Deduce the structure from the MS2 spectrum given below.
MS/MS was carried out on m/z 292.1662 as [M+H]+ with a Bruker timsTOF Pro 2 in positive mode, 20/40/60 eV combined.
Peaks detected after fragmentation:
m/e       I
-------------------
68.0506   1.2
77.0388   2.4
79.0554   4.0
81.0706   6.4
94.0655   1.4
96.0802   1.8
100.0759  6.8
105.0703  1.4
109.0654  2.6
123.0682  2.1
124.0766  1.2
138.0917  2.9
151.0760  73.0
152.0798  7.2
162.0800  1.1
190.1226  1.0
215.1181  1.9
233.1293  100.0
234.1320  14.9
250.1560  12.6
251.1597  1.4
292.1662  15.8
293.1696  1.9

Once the [M+H]+ adduct is accounted for, M = 292.1662 - 1.0073 = 291.1589 Da.
Candidates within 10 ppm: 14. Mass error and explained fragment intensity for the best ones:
C15H21N3O3 +2.2 ppm, 83%
C10H22ClN7O +5.1 ppm, 81%
C9H22N7O2P +5.7 ppm, 83%
Coverage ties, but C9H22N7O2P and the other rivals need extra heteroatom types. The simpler C15H21N3O3 is right (+2.2 ppm; RDBE 7).
Assign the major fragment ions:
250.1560 C13H20N3O2+, loss of ketene (C2H2O)
233.1293 C13H17N2O2+, loss of C2H5NO
100.0759 C5H10NO+, loss of C10H12N2O2
81.0706 C6H9+, loss of C9H13N3O3
79.0554 C6H7+, loss of C9H15N3O3
Assigned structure CC(=O)NC(C)(C)c1noc(-c2cc(C(C)C)oc2C)n1; molecular formula C15H21N3O3.
